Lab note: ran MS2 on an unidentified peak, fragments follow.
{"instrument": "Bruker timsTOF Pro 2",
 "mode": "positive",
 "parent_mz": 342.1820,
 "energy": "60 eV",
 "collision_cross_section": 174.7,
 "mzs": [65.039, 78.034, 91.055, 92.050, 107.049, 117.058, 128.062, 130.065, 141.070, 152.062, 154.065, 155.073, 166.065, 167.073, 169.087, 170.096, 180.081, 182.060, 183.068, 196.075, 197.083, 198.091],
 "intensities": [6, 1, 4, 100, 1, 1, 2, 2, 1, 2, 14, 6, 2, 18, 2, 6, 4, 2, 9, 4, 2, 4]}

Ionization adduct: [M+H]+
Suggest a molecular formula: C19H23N3O3
What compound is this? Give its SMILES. COC1CC(C(N)=O)N(Cc2ccccc2OCc2cccnc2)C1
Name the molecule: (2S,4S)-4-methoxy-1-({2-[(pyridin-3-yl)methoxy]phenyl}methyl)pyrrolidine-2-carboxamide
